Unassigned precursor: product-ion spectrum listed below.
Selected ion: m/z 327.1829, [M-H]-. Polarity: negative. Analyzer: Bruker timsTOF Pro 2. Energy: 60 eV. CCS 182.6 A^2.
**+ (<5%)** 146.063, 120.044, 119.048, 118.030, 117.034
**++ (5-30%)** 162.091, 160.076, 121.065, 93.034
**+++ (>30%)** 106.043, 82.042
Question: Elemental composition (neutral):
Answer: C18H24N4O2
Question: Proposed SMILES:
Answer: CC1COc2ccccc2CN1C(=O)Nc1ccnn1C(C)(C)C
